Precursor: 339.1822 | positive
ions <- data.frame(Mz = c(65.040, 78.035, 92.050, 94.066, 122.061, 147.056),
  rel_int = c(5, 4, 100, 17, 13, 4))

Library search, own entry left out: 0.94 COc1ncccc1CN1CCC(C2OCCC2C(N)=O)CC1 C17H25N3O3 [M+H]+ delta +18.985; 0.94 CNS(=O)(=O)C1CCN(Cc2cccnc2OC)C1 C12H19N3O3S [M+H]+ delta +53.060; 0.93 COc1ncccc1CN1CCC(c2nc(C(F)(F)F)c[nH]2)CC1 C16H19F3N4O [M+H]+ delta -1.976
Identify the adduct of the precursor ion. [M+H]+
Possible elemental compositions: C16H31FO2S2 (-0.1 ppm), C19H22N4O2 (+1.9 ppm), C11H23F5N4O2 (+2.4 ppm), C12H19FN10O (+6.5 ppm), C12H27FN6S2 (+7.9 ppm); 39 CHNOPSFCl formulas within 10 ppm
Proposed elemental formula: C19H22N4O2
Any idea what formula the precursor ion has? C19H23N4O2+
What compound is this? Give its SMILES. COc1ncccc1CN(Cc1nc2ccccc2c(=O)[nH]1)C(C)C
Which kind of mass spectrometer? Bruker timsTOF Pro 2
Which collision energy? 60 eV
Collision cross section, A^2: 175.9
